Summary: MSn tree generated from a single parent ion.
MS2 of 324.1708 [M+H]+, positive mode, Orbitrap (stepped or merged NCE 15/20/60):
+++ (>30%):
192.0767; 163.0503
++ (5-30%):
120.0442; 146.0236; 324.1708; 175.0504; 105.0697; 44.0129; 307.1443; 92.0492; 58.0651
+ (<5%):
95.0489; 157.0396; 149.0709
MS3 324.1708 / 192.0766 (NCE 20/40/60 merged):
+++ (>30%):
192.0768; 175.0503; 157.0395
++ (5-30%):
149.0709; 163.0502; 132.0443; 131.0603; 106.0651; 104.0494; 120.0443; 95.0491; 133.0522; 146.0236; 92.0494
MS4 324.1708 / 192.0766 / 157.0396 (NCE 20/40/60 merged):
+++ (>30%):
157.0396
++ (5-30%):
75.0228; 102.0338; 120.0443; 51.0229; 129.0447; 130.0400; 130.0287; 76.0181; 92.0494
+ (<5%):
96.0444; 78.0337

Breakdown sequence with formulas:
C19H22N3O2+, minus C10H12 gives C9H10N3O2+, minus H5NO gives C9H5N2O+
- Formula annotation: C19H21N3O2
- Output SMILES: CC1(C)CN(C(=O)Nc2cccc(C(N)=O)c2)C1c1ccccc1
